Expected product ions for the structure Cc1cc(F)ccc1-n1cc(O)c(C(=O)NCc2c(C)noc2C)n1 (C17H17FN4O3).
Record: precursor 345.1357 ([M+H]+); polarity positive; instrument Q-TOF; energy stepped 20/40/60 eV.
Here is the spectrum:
68.050: 22% C4H6N+
109.045: 14% C7H6F+
110.061: 73% C6H8NO+
136.056: 21%
219.057: 100% C11H8FN2O2+
236.083: 12% C11H11FN3O2+
248.083: 15% C12H11FN3O2+
345.137: 16% C17H18FN4O3+
